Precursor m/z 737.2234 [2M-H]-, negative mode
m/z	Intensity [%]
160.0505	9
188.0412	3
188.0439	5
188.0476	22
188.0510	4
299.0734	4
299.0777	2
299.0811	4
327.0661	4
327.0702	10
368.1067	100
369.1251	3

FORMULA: C19H19N3O3S
SMILES: C=CCn1c(SCc2cc(=O)oc3c(C)c(O)ccc23)nnc1C1CC1
INSTRUMENT: Bruker timsTOF Pro 2
COLLISION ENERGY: 20/40/60 eV combined
CCS: 256.9
